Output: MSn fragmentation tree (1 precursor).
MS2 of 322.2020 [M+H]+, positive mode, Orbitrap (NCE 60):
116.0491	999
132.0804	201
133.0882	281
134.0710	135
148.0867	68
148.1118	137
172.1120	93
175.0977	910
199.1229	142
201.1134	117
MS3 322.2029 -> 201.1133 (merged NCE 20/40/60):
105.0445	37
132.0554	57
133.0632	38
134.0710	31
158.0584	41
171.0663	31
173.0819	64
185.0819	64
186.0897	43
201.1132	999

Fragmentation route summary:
C19H24N5+ -(C8H11N)-> C11H13N4+
Which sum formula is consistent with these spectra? C19H23N5. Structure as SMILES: Cc1cccc(N2CCN(c3nc4cccnc4n3C)CC2)c1C. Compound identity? 1-(2,3-dimethylphenyl)-4-{3-methyl-3H-imidazo[4,5-b]pyridin-2-yl}piperazine.
